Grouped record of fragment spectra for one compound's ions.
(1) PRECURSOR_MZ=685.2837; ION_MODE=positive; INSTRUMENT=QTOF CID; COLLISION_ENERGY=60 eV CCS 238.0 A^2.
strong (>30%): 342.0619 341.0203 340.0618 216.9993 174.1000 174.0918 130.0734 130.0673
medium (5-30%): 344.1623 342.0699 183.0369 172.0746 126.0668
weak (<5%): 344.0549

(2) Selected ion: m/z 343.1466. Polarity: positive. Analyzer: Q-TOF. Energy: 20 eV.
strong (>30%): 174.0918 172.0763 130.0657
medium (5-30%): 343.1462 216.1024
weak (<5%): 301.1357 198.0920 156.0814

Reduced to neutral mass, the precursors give 342.1382 from 685.2837 as [2M+H]+; 342.1393 from 343.1466 as [M+H]+.
Formula: C19H19FN2O3
Fragments: from the [2M+H]+ precursor, 174.0918 C11H12NO+; 172.0746 C11H10NO+
Smiles: CC(=O)N1CC(CCC(=O)Nc2cccc(O)c2F)c2ccccc21
Name: 3-(1-acetyl-2,3-dihydro-1H-indol-3-yl)-N-(2-fluoro-3-hydroxyphenyl)propanamide
